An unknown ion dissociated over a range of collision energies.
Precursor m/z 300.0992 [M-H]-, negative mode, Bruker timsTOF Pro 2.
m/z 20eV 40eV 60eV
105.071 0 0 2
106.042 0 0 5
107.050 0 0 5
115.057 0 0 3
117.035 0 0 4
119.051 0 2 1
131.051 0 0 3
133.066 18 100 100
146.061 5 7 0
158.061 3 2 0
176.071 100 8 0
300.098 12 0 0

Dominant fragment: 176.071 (C10H10NO2-) at low energy, 133.066 (C9H9O-) at high energy.
Major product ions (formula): 176.071 C10H10NO2-, 133.066 C9H9O-. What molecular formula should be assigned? C15H15N3O4. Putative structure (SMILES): O=C(O)Cn1ccc(NC(=O)C2COc3ccccc3C2)n1.
